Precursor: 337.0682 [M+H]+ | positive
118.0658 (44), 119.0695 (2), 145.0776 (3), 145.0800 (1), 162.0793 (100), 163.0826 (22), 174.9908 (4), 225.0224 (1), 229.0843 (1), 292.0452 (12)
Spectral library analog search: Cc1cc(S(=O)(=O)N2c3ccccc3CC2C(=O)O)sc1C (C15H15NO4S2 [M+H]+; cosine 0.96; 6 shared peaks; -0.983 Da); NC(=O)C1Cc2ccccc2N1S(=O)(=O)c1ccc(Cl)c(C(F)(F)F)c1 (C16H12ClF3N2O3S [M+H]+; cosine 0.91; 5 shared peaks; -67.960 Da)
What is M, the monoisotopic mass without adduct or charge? 336.0602
What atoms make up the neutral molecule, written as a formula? C15H16N2O3S2
Major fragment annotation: 292.0452 C14H14NO2S2+; 162.0793 C9H10N2O+; 118.0658 C8H8N+
Structural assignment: O=S(=O)(c1ccc(CC)s1)N1CC(C(N)=O)c2ccccc21
Instrument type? Bruker timsTOF Pro 2
Energy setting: 20 eV
Collision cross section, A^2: 172.6
